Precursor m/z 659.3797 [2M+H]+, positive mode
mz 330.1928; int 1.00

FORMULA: C17H23N5O2
FRAGMENTS: 330.1928 C17H24N5O2+
INSTRUMENT: Bruker timsTOF Pro 2
COLLISION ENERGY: 20 eV
CCS: 248.8
